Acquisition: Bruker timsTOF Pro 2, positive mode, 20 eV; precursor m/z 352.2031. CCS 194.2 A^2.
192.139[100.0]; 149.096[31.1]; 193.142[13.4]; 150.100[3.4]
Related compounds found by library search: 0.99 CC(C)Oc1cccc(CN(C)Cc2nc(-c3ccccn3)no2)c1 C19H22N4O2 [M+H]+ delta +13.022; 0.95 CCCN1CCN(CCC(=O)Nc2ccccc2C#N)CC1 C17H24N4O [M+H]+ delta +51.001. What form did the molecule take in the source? [M+H]+. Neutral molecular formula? C21H25N3O2. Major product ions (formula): 192.139 C12H18NO+, 149.096 C10H13O+. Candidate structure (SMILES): Cc1ccc(-c2noc(CN(C)Cc3cccc(OC(C)C)c3)n2)cc1. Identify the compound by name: methyl({[3-(4-methylphenyl)-1,2,4-oxadiazol-5-yl]methyl}){[3-(propan-2-yloxy)phenyl]methyl}amine.
